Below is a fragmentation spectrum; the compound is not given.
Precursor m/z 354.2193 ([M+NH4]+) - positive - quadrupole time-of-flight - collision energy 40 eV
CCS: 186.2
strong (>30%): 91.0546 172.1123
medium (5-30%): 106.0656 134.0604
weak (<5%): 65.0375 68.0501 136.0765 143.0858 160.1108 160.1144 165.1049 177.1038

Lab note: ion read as [M+NH4]+, so M = 354.2193 - 18.0338 = 336.1855 Da.
Accurate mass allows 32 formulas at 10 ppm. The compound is C18H28N2O2S (-5.0 ppm, 6 rings plus double bonds).
Reading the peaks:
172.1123 C12H14N+, loss of C6H18N2O2S
91.0546 C7H7+, loss of C11H25N3O2S; benzyl/tropylium
Result: 2-(2,5-dimethylphenyl)-N-[2-methyl-2-(1-oxo-1lambda4-thiomorpholin-4-yl)propyl]acetamide | C18H28N2O2S | C(C)(C)(CNC(=O)Cc1cc(C)ccc1C)N1CCS(=O)CC1
